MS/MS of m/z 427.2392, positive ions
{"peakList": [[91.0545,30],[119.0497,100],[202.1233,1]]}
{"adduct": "[M+H]+", "formula": "C28H30N2O2", "precursor_ion": "C28H31N2O2+", "fragments": "119.0497 C8H7O+; 91.0545 C7H7+", "diagnostic_ions": "91.0545 = benzyl/tropylium", "smiles": "Cc1ccc(N(Cc2ccccc2)C(=O)C2CCN(C(=O)c3ccccc3C)CC2)cc1", "instrument": "Bruker timsTOF Pro 2", "collision_energy": "40 eV", "ccs": "210.8"}
